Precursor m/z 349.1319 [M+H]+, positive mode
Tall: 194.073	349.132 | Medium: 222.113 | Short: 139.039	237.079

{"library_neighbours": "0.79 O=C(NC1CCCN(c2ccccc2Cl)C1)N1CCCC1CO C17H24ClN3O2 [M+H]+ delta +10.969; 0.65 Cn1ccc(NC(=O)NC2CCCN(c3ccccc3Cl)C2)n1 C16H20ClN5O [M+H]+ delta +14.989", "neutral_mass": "348.1241", "formula": "C18H21ClN2O3", "fragments": "222.113 C12H16NO3+; 194.073 C11H13ClN+", "smiles": "Cc1cc(CO)oc1C(=O)NC1CCCN(c2ccccc2Cl)C1", "instrument": "Bruker timsTOF Pro 2", "collision_energy": "20 eV", "ccs": "184.0"}
